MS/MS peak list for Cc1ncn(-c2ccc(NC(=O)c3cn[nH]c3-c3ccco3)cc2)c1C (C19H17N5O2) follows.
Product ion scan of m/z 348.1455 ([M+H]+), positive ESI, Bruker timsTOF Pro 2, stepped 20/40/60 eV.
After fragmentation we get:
348.146	100	C19H18N5O2+
214.098	18	C12H12N3O+
188.119	15	C11H14N3+
187.111	9
186.103	2	C11H12N3+
172.094	3
161.035	13	C8H5N2O2+
160.100	7
159.092	2	C10H11N2+
134.024	2
119.061	4	C7H7N2+
70.066	4
Collision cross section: 191.7
